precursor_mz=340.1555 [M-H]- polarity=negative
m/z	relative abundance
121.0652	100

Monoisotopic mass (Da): 341.1627
Formulas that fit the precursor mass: C20H23NO4 (+0.2 ppm), C10H21F2N7O4 (+1.4 ppm), C13H23N7O2S (-1.8 ppm), C12H27N3O6S (+2.1 ppm); 20 CHNOPSFCl formulas within 5 ppm
What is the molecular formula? C20H23NO4
Title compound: methyl 3-{[4-(2,4-dimethylphenoxy)butanoyl]amino}benzoate
Elucidated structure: COC(=O)c1cccc(NC(=O)CCCOc2ccc(C)cc2C)c1
Which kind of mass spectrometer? Orbitrap ID-X
Energy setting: NCE 20%
